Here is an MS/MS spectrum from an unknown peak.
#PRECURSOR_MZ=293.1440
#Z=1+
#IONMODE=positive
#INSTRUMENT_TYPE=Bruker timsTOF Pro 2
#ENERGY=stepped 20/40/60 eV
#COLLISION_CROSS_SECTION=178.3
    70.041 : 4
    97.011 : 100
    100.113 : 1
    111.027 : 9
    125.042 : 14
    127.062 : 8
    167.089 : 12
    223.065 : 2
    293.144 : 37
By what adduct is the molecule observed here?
[M+H]+
Determine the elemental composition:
C14H20N4OS
Putative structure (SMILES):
CCC(CC)C(NC(=O)Cn1cncn1)c1cccs1
